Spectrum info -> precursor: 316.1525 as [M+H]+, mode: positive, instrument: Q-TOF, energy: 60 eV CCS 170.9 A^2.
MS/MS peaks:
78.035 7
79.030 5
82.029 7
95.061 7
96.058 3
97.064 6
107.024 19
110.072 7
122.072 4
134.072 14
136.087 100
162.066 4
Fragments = 162.066 C8H8N3O+, 136.087 C7H10N3+, 134.072 C7H8N3+, 122.072 C6H8N3+, 110.072 C5H8N3+, 107.024 C5H3N2O+, 95.061 C5H7N2+, 79.030 C4H3N2+
Formula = C14H17N7O2
Rdbe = 10
Groups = nitrile; pyrimidine
Smiles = c1(C#N)c(NC2CCc3nc(C)nn3C2)n(C)c(=O)n(C)c1=O
